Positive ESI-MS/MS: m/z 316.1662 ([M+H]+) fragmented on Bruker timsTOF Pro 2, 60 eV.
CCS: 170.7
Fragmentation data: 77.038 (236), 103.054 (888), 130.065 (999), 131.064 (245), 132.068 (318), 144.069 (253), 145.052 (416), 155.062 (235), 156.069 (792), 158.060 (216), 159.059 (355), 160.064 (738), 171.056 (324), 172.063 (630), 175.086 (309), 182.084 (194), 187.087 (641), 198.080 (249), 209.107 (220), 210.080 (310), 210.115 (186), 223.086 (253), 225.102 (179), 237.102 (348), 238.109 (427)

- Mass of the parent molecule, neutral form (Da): 315.1583
- Which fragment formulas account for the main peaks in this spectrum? 238.109 C15H14N2O+; 237.102 C15H13N2O+; 187.087 C11H11N2O+; 172.063 C10H8N2O+; 160.064 C9H8N2O+; 156.069 C10H8N2+; 145.052 C9H7NO+; 130.065 C9H8N+
- Deduce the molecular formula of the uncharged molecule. C17H21N3O3
- rdbe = 9
- Which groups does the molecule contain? amide, alcohol, methoxy, aniline nitrogen, benzene ring, pyridine, piperidine
- Candidate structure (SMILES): c1cc2c(OC)cccc2c(N2CCCC(O)(CC(N)=O)C2)n1
